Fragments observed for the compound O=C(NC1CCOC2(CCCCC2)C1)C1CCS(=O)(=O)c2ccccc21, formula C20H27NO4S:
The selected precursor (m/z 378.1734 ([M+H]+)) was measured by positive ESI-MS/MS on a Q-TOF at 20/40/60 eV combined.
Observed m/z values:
data = [(77.039,7,"C6H5+"),(79.054,15,"C6H7+"),(81.070,7,"C6H9+"),(91.055,13,"C7H7+"),(93.070,29,"C7H9+"),(107.086,23,"C8H11+"),(109.102,14,"C8H13+"),(115.055,5,"C9H7+"),(116.063,26,"C9H8+"),(117.070,17,"C9H9+"),(135.027,20,"C8H7S+"),(135.117,53,"C10H15+"),(151.022,14,"C8H7OS+"),(153.128,100,"C10H17O+"),(181.032,97,"C9H9O2S+"),(209.027,44,"C10H9O3S+"),(226.054,60,"C10H12NO3S+"),(252.069,51,"C12H14NO3S+"),(282.081,6,"C13H16NO4S+"),(378.174,93,"C20H28NO4S+")]
Ion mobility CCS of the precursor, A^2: 187.8
